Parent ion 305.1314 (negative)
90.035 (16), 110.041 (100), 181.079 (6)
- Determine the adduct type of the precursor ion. [M-H]-
- Candidate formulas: C13H20F2N2O4 (-1.4 ppm), C16H19FN2O3 (+2.3 ppm), C12H18N8S (+3.8 ppm), C11H20ClFN6O (+5.1 ppm); 32 CHNOPSFCl formulas within 10 ppm
- Which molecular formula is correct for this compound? C16H19FN2O3
- Determine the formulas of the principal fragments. 181.079 C9H10FN2O-, 110.041 C6H5FN-, 90.035 C6H4N-
- Anyone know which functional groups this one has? amide; benzene ring; aryl fluoride
- Proposed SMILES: CN(CC(=O)Nc1cccc(F)c1)C(=O)C1CC2CCC1O2
- Instrument: Bruker timsTOF Pro 2
- Which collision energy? 60 eV
- CCS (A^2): 171.9
